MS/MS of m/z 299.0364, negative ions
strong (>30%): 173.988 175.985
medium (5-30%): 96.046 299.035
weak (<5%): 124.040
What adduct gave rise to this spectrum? [M-H]-. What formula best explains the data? C13H14Cl2N2O2. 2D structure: Cc1c(Cl)cc(NC(=O)C2CCCC(=O)N2)cc1Cl. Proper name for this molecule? N-(3,5-dichloro-4-methylphenyl)-6-oxopiperidine-2-carboxamide. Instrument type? Bruker timsTOF Pro 2. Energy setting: 40 eV. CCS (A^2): 169.7.
